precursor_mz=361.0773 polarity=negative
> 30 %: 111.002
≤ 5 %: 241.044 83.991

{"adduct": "[M-H]-", "formula": "C19H14N4O2S", "precursor_ion": "C19H13N4O2S-", "smiles": "O=C(Nc1ccncc1)c1oc2ccccc2c1CSc1ncccn1", "instrument": "Bruker timsTOF Pro 2", "collision_energy": "40 eV", "ccs": "187.5"}
